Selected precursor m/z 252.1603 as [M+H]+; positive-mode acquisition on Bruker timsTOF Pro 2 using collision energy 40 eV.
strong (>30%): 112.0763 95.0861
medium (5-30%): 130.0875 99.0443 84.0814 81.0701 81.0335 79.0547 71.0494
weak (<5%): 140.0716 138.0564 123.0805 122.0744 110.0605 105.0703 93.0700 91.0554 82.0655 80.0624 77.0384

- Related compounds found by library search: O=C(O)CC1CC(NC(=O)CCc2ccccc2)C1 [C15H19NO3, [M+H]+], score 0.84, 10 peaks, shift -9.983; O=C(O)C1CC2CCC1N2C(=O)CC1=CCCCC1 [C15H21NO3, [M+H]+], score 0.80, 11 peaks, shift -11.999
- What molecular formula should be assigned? C14H21NO3
- Key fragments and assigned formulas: 112.0763 C6H10NO+, 99.0443 C5H7O2+, 95.0861 C7H11+, 84.0814 C5H10N+, 81.0701 C6H9+, 81.0335 C5H5O+, 79.0547 C6H7+, 71.0494 C4H7O+
- Resolved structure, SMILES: CN(C(=O)CC1=CCCCC1)C1CC(C(=O)O)C1
